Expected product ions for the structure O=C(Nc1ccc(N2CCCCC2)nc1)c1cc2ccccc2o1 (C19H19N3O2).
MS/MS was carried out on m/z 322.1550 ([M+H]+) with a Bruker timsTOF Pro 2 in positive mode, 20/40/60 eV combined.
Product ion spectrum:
322.156;100.0 C19H20N3O2+
145.029;17.9 C9H5O2+
266.093;14.4 C15H12N3O2+
320.139;12.6
148.051;10.3 C7H6N3O+
292.108;7.1 C17H14N3O2+
254.092;5.5 C14H12N3O2+
237.066;4.8 C14H9N2O2+
204.113;4.0 C11H14N3O+
136.051;3.9 C6H6N3O+
89.039;3.7 C7H5+
278.093;3.5 C16H12N3O2+
174.067;3.0 C9H8N3O+
119.024;3.0 C6H3N2O+
123.056;2.4 C6H7N2O+
108.057;2.3 C5H6N3+
202.098;2.2 C11H12N3O+
